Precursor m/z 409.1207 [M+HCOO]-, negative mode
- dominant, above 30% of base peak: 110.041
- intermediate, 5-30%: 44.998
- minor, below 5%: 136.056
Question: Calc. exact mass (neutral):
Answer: 364.1223
Question: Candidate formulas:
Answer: C21H17FN2O3 (+0.5 ppm), C17H16N8S (+1.7 ppm), C8H20Cl2F2N10 (+2.0 ppm), C9H17F5N8S (+2.2 ppm), C13H24N4O4S2 (-3.8 ppm); 54 CHNOPSFCl formulas within 5 ppm
Question: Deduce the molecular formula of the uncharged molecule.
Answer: C21H17FN2O3
Question: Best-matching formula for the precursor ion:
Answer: C22H18FN2O5-
Question: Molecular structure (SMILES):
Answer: c1ccc2c(C(=O)NCC3CN(c4ccc(F)cc4)C(=O)O3)cccc2c1
Question: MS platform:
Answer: Orbitrap ID-X
Question: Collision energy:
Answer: NCE 60%
